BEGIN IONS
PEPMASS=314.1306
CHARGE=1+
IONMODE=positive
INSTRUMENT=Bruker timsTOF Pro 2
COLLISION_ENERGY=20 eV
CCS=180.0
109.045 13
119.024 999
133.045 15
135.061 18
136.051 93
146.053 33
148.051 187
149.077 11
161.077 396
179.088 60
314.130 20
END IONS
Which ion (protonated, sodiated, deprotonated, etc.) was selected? [M+H]+. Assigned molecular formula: C17H16FN3O2. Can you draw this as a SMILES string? N#Cc1cc(C(=O)NCC2CCOC2c2ccc(F)cc2)c[nH]1.
